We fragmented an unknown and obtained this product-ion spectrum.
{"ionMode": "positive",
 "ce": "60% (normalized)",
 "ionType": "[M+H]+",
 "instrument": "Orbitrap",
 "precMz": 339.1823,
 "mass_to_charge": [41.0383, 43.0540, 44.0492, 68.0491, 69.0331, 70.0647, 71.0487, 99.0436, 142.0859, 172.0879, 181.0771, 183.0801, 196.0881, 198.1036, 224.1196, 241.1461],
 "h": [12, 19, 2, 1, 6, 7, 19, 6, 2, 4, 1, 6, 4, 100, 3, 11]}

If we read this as [M+H]+, the neutral should be 339.1823 - 1.0073 = 338.1750 Da.
Taking C16H23FN4O3 from the 20 candidates at 5 ppm (-1.2 ppm error, RDBE 7).
Here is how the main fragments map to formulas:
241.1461 C11H18FN4O+, loss of C5H6O2
198.1036 C9H13FN3O+, loss of C7H11NO2
71.0487 C4H7O+, loss of C12H17FN4O2
43.0540 C3H7+, loss of C13H17FN4O3
41.0383 C3H5+, loss of C13H19FN4O3
This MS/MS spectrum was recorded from CC(C)c1nc(N2CCN(C(=O)C3CCOC3)CC2)[nH]c(=O)c1F, which has the formula C16H23FN4O3.
